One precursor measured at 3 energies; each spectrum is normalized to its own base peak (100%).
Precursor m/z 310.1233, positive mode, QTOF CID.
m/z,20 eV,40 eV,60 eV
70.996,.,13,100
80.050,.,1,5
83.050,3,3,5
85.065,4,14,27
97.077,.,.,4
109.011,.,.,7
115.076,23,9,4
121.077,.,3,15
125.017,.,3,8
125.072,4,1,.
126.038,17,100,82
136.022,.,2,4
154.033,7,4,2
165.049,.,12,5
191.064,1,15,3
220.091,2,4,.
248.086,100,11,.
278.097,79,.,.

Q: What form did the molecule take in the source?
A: [M+H]+
Q: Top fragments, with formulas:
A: 278.097 C13H16N3O2S+, 248.086 C12H14N3OS+, 126.038 C6H8NS+, 121.077 C7H9N2+, 115.076 C6H11O2+, 85.065 C5H9O+
Q: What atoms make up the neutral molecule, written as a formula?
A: C14H19N3O3S
Q: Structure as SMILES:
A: CCc1nc(Cc2nc(C3(OC)CCOCC3)no2)cs1
